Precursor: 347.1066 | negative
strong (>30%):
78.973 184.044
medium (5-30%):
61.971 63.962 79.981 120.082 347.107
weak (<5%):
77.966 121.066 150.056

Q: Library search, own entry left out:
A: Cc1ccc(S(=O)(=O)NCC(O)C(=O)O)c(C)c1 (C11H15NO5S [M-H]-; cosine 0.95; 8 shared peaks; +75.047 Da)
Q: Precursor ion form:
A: [M-H]-
Q: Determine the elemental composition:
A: C17H20N2O4S
Q: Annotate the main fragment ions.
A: 184.044 C8H10NO2S-, 79.981 H2NO2S-, 78.973 HNO2S-
Q: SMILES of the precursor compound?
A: Cc1ccc(C)c(S(=O)(=O)NCC(Cc2ccccn2)C(=O)O)c1
Q: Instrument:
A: Orbitrap ID-X, MSn scans merged into one pseudo-MS2
Q: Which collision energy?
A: NCE 20/30/40/60 merged
